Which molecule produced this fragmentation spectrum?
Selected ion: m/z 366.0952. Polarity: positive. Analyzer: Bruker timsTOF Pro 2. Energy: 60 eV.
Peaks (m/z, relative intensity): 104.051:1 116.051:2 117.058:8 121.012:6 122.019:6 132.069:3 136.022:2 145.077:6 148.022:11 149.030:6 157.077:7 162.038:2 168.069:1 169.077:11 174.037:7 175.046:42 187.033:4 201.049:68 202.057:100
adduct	[M+H]+
formula	C16H19N3O3S2
name	N-(4-{2-[2-(2-oxopyrrolidin-1-yl)ethyl]-1,3-thiazol-4-yl}phenyl)methanesulfonamide
smiles	CS(=O)(=O)Nc1ccc(-c2csc(CCN3CCCC3=O)n2)cc1
